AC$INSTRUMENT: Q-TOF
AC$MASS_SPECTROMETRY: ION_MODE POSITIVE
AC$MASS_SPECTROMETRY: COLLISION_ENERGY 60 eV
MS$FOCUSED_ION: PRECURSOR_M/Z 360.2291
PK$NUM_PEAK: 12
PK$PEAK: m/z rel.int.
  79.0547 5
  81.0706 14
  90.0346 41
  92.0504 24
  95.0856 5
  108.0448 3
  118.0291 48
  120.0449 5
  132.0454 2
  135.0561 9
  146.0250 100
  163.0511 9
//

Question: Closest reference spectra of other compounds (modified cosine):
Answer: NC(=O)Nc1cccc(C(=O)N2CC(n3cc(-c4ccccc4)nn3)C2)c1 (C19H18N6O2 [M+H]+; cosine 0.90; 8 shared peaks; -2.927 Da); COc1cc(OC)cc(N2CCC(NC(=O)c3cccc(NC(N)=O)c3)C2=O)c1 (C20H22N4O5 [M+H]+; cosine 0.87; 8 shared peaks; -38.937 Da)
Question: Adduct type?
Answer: [M+H]+
Question: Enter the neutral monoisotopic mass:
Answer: 359.2209
Question: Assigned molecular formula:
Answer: C20H29N3O3
Question: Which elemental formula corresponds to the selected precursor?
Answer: C20H30N3O3+
Question: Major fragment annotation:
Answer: 146.0250 C8H4NO2+, 118.0291 C7H4NO+, 92.0504 C6H6N+, 90.0346 C6H4N+, 81.0706 C6H9+
Question: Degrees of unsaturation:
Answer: 8
Question: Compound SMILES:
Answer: CC(C)CC1CC(NC(=O)Nc2cccc(C(=O)NC3CC3)c2)CCO1
